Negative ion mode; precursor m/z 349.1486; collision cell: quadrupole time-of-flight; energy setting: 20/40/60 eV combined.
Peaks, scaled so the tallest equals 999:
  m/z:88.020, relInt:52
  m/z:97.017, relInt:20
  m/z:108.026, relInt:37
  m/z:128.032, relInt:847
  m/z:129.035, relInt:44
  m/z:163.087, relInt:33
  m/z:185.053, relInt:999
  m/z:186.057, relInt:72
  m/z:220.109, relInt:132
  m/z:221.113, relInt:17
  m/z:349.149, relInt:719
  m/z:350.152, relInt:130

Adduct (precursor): [M-H]-
What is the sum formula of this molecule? C17H20F2N4O2
2D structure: Cc1nn(C)c(C)c1CCC(=O)NCC(=O)Nc1ccc(F)c(F)c1
